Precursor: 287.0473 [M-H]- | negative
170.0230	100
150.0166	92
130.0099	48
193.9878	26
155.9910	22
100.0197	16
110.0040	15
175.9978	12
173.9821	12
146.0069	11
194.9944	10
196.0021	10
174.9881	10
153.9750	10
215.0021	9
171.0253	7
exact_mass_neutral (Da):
288.0544
Formulas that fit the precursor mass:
C12H11F3N2OS (+0.5 ppm), C9H13ClN6OS (-5.0 ppm), C14H12ClF3O (+5.9 ppm); 56 CHNOPSFCl formulas within 10 ppm
Write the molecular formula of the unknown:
C12H11F3N2OS
Major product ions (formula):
193.9878 C9H2F2NS-; 170.0230 C8H3F3N-; 155.9910 C9H2NS-; 150.0166 C8H2F2N-; 130.0099 C8HFN-
Resolved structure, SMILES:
CCNC(=O)CSc1ccc(C#N)c(C(F)(F)F)c1
Instrument:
Bruker timsTOF Pro 2
CE:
60 eV
CCS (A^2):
158.9
